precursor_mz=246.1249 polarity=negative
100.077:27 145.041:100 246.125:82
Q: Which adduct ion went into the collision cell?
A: [M-H]-
Q: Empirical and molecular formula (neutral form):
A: C13H17N3O2
Q: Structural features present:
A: amide, benzene ring, imidazole
Q: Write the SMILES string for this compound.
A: CC(C)(C)C(=O)NCc1ccc2[nH]c(=O)[nH]c2c1
Q: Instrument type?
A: Bruker timsTOF Pro 2
Q: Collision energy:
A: 20 eV
Q: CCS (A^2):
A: 169.1
